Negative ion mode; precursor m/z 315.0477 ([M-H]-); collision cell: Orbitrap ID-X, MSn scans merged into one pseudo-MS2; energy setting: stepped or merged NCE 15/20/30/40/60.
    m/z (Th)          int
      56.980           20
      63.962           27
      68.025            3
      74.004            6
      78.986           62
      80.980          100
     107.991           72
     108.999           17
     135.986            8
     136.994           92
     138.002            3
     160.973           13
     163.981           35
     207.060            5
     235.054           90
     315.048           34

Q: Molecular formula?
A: C12H16N2O4S2
Q: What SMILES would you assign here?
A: CS(=O)(=O)c1cc(C(=O)NCC(=O)N2CCCC2)cs1
